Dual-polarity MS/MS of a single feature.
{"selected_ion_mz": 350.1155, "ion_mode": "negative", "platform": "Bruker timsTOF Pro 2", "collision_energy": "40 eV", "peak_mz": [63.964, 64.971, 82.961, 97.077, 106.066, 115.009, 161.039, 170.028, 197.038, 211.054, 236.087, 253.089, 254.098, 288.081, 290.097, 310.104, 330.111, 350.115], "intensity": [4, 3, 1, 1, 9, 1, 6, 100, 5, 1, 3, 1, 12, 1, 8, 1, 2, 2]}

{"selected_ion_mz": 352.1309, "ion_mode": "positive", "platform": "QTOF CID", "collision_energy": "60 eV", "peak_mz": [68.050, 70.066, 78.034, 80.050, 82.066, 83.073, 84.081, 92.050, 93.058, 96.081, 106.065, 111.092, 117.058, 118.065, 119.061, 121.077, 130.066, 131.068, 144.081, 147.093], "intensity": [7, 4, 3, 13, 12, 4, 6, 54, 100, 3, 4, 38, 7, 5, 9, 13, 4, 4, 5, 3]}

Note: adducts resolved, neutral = 351.1228 from 350.1155 as [M-H]-, 351.1236 from 352.1309 as [M+H]+.
What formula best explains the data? C14H20F3N3O2S. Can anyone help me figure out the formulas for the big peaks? from the [M-H]- precursor, 290.097 C14H16N3O2S-; 254.098 C11H16N3O2S-; 170.028 C7H8NO2S-; 161.039 C5H9N2O2S-; 106.066 C7H8N-. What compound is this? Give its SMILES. CC(C(F)(F)F)S(=O)(=O)NC1CCN(Cc2ccccn2)CC1. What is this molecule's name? 1,1,1-trifluoro-N-{1-[(pyridin-2-yl)methyl]piperidin-4-yl}propane-2-sulfonamide.
